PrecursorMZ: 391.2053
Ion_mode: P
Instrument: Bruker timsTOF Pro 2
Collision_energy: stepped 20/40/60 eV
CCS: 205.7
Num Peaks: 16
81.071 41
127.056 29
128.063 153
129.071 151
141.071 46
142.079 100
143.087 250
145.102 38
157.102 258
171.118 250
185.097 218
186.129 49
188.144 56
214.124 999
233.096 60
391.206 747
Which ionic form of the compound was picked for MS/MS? [M+H]+. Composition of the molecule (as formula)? C21H30N2O3S. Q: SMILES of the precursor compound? CCc1ccc(C2=CCN(C(=O)NC3CCC(S(C)(=O)=O)CC3)CC2)cc1.
